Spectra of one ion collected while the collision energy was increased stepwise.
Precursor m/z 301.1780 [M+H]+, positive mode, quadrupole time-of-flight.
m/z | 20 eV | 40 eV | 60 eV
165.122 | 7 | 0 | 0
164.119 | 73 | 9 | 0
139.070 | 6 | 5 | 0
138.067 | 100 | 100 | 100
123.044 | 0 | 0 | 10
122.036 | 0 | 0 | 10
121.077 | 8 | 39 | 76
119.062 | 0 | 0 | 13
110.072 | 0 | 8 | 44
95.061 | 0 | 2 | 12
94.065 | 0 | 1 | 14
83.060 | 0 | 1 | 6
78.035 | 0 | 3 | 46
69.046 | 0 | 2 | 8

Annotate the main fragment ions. 164.119 C9H14N3+; 138.067 C6H8N3O+; 122.036 C5H4N3O+; 121.077 C7H9N2+; 119.062 C7H7N2+; 110.072 C5H8N3+; 95.061 C5H7N2+; 78.035 C5H4N+. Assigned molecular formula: C15H20N6O. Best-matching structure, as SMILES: Cc1cc(NC(=O)N2CCN(c3ccccn3)CC2)nn1C.
